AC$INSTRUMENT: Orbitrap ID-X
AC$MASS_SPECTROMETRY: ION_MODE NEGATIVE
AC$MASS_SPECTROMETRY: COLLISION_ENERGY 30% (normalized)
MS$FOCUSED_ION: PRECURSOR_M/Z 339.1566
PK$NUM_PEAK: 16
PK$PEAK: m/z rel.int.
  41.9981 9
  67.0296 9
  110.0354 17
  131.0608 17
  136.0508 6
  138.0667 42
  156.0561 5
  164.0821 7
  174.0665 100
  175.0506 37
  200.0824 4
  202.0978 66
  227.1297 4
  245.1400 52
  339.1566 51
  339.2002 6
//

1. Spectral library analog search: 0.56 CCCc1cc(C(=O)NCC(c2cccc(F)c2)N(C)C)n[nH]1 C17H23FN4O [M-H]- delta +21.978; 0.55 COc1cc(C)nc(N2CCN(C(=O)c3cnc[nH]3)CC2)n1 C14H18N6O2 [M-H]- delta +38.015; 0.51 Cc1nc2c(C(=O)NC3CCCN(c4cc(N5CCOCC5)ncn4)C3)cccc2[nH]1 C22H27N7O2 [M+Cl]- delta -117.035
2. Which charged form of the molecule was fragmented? [M-H]-
3. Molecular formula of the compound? C17H20N6O2
4. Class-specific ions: 41.9981 = cyanate
5. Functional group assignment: amide; benzene ring; pyrazole
6. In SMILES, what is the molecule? CCN(CCNC(=O)c1ccn[nH]1)C(=O)c1cc(C)cc2cn[nH]c12
